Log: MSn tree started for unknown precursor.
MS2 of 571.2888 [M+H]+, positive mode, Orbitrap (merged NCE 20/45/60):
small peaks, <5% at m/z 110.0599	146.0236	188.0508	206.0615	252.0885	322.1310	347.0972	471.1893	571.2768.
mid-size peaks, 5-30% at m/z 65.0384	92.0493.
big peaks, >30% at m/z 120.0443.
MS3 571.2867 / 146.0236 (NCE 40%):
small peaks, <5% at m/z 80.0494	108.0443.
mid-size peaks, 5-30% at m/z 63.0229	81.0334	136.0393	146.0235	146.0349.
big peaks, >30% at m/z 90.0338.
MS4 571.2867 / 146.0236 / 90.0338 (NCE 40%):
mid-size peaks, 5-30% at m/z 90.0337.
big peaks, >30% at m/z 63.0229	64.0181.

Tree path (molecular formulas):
C29H35N10O3+, minus C21H31N9O gives C8H4NO2+, minus C2O2 gives C6H4N+
FORMULA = C29H34N10O3
CLASS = Benzene and substituted derivatives / N-phenylureas
SMILES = CCn1nnc2c(N3CCOCC3)nc(-c3ccc(NC(=O)Nc4ccc(C(=O)N5CCN(C)CC5)cc4)cc3)nc21
